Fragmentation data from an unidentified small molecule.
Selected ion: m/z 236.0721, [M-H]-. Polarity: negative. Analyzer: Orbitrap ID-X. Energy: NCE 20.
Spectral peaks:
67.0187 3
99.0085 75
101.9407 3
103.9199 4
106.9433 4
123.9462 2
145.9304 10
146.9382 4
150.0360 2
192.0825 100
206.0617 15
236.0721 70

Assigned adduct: [M-H]-. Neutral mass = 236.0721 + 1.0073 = 237.0794 Da.
Got 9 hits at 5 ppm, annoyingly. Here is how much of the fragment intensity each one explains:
C7H13ClFN5O +0.5 ppm, 9%
C6H13FN5O2P +1.2 ppm, 2%
C10H14F3NS -2.2 ppm, 34%
C12H12FNO3 -3.1 ppm, 88%
C7H15N3O4S +4.4 ppm, 35%
Flag: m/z 192.0825 has no C7H15N3O4S-derived formula; C12H12FNO3 gives C11H11FNO-.
Assigned: C12H12FNO3; ppm error -3.1; rings + double bonds 7.
Interpretation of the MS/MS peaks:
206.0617 C11H9FNO2-, loss of formaldehyde (CH2O)
192.0825 C11H11FNO-, loss of carbon dioxide (CO2)
99.0085 C4H3O3-, loss of C8H8FN
67.0187 C4H3O-, loss of C8H8FNO2
Substructures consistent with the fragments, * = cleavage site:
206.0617 *C(=O)C1CC(=O)N(c2ccc(F)c(*)c2)C1
192.0825 *C1CC(=O)N(c2ccc(F)c(C)c2)C1
99.0085 *C(=O)CC(*)C(=O)O
The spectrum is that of 1-(4-fluoro-3-methylphenyl)-5-oxopyrrolidine-3-carboxylic acid, C12H12FNO3, SMILES Cc1cc(N2CC(C(=O)O)CC2=O)ccc1F.
